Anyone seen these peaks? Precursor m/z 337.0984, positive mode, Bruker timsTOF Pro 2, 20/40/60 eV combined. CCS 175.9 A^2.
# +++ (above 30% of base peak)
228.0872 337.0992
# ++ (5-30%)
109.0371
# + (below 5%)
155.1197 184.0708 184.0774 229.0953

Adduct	[M+Na]+
Formula	C17H18N2O2S
Smiles	CC(NC(=O)C(Sc1ccccc1)c1ccccc1)C(N)=O
